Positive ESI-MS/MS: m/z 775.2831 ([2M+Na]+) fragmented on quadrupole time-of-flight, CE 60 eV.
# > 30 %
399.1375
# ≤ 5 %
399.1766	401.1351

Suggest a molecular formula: C19H22ClFN4O. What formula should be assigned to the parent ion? C38H44Cl2F2N8NaO2+.
